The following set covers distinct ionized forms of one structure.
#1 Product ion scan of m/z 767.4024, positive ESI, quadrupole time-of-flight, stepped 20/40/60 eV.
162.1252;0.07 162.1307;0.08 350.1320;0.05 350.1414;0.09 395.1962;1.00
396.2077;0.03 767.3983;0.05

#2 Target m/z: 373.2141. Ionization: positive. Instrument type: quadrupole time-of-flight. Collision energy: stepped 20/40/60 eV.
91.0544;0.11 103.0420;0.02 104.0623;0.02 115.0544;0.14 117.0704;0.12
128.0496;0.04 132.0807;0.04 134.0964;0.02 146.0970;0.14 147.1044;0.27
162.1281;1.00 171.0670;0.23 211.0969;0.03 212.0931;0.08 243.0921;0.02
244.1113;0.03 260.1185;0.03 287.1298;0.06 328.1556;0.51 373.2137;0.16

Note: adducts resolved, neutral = 372.2066 from 767.4024 as [2M+Na]+, 372.2068 from 373.2141 as [M+H]+.
- MolecularFormula: C22H24N6
- What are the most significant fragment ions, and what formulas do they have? from the [M+H]+ precursor, 328.1556 C20H18N5+, 162.1281 C11H16N+, 147.1044 C10H13N+, 146.0970 C10H12N+, 115.0544 C9H7+
- Proposed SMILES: CC(Nc1cc(-c2ccccc2)nc2ncnn12)C(c1ccccc1)N(C)C
